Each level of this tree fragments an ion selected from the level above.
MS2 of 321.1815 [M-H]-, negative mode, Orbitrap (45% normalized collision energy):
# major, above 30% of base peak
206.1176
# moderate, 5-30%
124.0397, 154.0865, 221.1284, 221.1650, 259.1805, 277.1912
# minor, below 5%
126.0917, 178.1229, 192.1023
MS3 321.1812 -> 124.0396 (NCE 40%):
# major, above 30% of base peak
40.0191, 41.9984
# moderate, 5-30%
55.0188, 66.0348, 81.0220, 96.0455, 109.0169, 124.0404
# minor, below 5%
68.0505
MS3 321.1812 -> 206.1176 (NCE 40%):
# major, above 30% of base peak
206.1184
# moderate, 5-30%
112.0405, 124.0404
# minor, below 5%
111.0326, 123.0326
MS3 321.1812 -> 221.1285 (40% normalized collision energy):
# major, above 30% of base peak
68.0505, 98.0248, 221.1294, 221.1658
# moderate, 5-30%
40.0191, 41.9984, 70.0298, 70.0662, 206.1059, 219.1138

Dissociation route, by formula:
C17H25N2O4- -(C11H19NO2)-> C6H6NO2-
C17H25N2O4- -(C5H9NO2)-> C12H16NO2-
C17H25N2O4- -(C5H8O2)-> C12H17N2O2-
Q: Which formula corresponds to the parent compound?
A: C17H26N2O4
Q: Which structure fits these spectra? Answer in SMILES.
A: C1CCC2C(C1)CC1C(=O)N(C(CCC)C(=O)O)C(C)C(=O)N12
Q: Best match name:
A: Perindoprilat Lactam A
